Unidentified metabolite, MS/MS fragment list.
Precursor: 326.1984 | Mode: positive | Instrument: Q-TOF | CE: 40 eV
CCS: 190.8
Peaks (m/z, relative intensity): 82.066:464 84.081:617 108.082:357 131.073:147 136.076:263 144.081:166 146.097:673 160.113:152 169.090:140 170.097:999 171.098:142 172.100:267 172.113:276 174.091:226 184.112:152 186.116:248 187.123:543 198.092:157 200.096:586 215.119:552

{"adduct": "[M+H]+", "neutral_mass": "325.1903", "precursor_ion": "C18H24N5O+", "fragments": "144.081 C10H10N+; 131.073 C9H9N+; 84.081 C5H10N+; 82.066 C5H8N+", "formula": "C18H23N5O", "smiles": "Cc1cccc2c1CCN2C(=O)c1nnn(C2CCNCC2)c1C"}
